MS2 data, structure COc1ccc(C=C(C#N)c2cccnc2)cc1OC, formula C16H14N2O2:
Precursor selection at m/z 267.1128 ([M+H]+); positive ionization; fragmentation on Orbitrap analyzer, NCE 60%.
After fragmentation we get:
Peak m/z:
251.082, 223.087, 205.076, 193.076, 224.071, 221.072, 249.067, 195.092, 196.076, 206.084, 79.041, 222.079, 235.087, 192.068, 233.072, 181.076
Abund:
100, 50, 34, 23, 20, 14, 13, 12, 12, 10, 9, 7, 7, 7, 6, 6
